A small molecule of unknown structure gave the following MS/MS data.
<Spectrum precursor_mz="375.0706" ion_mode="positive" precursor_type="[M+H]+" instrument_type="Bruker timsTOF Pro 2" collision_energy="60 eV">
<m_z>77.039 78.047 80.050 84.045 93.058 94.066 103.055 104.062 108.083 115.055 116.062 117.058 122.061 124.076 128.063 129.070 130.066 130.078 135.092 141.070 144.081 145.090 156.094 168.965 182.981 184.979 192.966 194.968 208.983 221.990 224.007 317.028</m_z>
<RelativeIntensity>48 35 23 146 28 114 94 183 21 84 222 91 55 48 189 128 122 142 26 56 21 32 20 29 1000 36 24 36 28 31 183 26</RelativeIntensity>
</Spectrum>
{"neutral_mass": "374.0630", "formula": "C18H19BrN2O2", "rdbe": "10", "smiles": "Cc1nc(C2CC2)oc1C(=O)N1CCCc2c(Br)cccc2C1"}
